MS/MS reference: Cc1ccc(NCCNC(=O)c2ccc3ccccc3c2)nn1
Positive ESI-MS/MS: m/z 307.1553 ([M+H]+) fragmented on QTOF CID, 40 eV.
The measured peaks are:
198.092:33 155.050:100 145.066:3 136.088:15 127.055:49 110.072:5
Ion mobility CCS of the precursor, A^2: 178.8
